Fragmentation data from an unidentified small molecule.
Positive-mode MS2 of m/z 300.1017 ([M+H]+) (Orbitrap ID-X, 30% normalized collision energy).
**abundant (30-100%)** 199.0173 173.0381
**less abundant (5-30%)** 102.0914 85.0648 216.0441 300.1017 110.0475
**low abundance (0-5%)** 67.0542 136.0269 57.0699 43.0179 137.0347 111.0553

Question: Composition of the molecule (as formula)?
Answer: C12H17N3O4S
Question: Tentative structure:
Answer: CS(=O)(=O)c1ccc(NC(=O)NC2CCOCC2)cn1
